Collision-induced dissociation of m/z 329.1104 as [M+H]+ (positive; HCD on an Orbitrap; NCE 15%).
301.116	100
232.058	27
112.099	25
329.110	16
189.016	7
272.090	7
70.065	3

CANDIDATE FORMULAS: C14H26Cl2O2S (+0.2 ppm), C20H18ClFO (+0.3 ppm), C12H20Cl2F2N4 (-0.6 ppm), C21H16N2S (-0.9 ppm), C15H15F3N2O3 (-1.1 ppm); 38 CHNOPSFCl formulas within 5 ppm
FORMULA: C15H15F3N2O3
PRECURSOR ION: C15H16F3N2O3+
FRAGMENTS: 301.116 C14H16F3N2O2+, 272.090 C13H13F3NO2+, 232.058 C10H9F3NO2+, 189.016 C8H4F3O2+, 112.099 C6H12N2+
SMILES: C1CC1N1CCN(C(=O)c2cc(O)ccc2C(F)(F)F)CC1=O
